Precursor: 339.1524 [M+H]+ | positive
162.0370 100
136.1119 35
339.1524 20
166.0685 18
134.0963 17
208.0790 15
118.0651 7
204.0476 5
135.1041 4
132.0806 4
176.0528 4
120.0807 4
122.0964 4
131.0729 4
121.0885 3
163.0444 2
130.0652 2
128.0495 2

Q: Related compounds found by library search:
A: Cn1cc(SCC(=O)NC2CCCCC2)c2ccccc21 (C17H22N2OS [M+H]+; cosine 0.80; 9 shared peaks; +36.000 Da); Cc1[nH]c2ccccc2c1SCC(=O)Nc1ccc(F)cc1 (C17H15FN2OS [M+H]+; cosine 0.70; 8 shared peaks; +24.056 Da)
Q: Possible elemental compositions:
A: C20H22N2OS (-0.5 ppm), C12H26N4O3S2 (+1.5 ppm), C16H25ClF2O3 (-2.7 ppm), C17H20F2N2O3 (+2.7 ppm), C21H23O2P (+4.6 ppm); 25 CHNOPSFCl formulas within 5 ppm
Q: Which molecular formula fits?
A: C20H22N2OS
Q: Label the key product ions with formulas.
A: 208.0790 C11H14NOS+; 166.0685 C9H12NS+; 162.0370 C9H8NS+; 136.1119 C9H14N+; 134.0963 C9H12N+
Q: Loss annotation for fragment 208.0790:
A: C9H9N
Q: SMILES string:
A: Cc1cc(C)c(NC(=O)CSc2cn(C)c3ccccc23)c(C)c1
Q: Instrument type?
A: Orbitrap ID-X
Q: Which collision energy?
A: stepped or merged NCE 20/30/60
